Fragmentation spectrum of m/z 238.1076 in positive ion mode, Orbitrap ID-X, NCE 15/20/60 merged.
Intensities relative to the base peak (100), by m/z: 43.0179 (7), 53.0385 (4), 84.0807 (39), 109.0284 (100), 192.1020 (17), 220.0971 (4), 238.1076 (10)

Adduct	[M+H]+
Precursor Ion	C12H16NO4+
Fragments	220.0971 C12H14NO3+; 192.1020 C11H14NO2+; 109.0284 C6H5O2+; 84.0807 C5H10N+; 43.0179 C2H3O+
Neutral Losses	H2O (water) to 220.0971, CH2O2 (formic acid (or H2O + CO)) to 192.1020
Formula	C12H15NO4
Rdbe	6
Smiles	Cc1occc1C(=O)NC1(C(=O)O)CCCC1
